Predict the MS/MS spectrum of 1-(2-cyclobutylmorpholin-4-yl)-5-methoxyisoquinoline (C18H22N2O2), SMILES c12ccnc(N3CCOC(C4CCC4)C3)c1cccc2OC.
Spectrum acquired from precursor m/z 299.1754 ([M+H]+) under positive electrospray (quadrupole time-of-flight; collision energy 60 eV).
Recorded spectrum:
m/z	abundance [%]
77.0389	14
103.0545	44
117.0576	51
130.0655	36
145.0526	65
155.0607	16
156.0686	23
157.0765	42
158.0842	100
159.0703	33
169.0765	23
170.0841	12
184.0639	19
185.0713	45
186.0792	69
199.0872	16
211.0862	14
212.0944	13
CCS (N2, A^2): 173.3
